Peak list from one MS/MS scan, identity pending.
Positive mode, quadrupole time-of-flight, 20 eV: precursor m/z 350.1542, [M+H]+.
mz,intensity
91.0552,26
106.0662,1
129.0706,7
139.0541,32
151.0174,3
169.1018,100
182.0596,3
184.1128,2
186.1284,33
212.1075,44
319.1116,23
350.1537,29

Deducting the [M+H]+ adduct from the precursor gives 350.1542 - 1.0073 = 349.1469 Da.
61 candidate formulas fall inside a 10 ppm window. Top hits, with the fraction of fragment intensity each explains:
C25H19NO +0.7 ppm, 100%
C17H23N3O3S +2.6 ppm, 100%
C20H19F4N +4.5 ppm, 100%
Same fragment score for C17H23N3O3S and C25H19NO; reported formula C17H23N3O3S (error +2.6 ppm, RDBE 8).
Diagnostic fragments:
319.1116 C16H19N2O3S+, loss of methylamine (CH5N)
212.1075 C14H14NO+, loss of C3H10N2O2S
186.1284 C13H16N+, loss of C4H8N2O3S
169.1018 C13H13+, loss of C4H11N3O3S
151.0174 C3H7N2O3S+, loss of C14H17N
139.0541 C11H7+, loss of C6H17N3O3S
129.0706 C10H9+, loss of C7H15N3O3S
91.0552 C7H7+, loss of C10H17N3O3S
Verdict: N-[2-(methylsulfamoyl)ethyl]-3-phenyl-8-azabicyclo[3.2.1]oct-2-ene-8-carboxamide, formula C17H23N3O3S, SMILES C12C=C(c3ccccc3)CC(CC1)N2C(=O)NCCS(=O)(=O)NC.
